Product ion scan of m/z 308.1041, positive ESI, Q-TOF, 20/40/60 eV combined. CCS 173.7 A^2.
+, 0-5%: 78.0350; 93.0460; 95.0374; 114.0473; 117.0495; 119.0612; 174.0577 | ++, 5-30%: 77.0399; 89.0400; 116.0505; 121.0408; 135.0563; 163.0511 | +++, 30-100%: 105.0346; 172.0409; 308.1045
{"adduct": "[M+H]+", "neutral_mass": "307.0957", "formula": "C17H13N3O3", "fragments": "172.0409 C10H6NO2+, 163.0511 C8H7N2O2+, 135.0563 C7H7N2O+, 121.0408 C6H5N2O+, 116.0505 C8H6N+, 105.0346 C7H5O+, 77.0399 C6H5+", "rdbe": "13", "name": "5-phenyl-3-{1H,2H,3H-pyrido[2,3-b][1,4]oxazine-1-carbonyl}-1,2-oxazole", "smiles": "O=C(c1cc(-c2ccccc2)on1)N1CCOc2ncccc21"}
